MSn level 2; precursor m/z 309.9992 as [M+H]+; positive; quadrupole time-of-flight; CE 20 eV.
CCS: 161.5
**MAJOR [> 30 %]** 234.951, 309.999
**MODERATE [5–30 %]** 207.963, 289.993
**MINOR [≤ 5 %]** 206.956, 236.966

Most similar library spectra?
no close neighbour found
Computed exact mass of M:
308.9913
What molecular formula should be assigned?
C12H9BrFN3O
Fragment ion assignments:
289.993 C12H9BrN3O+, 234.951 C9H4BrN2O+, 207.963 C8H5BrN2+
How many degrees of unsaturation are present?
9
Structure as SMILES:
O=C(NC1CC1F)c1cc(Br)c2nccnc2c1
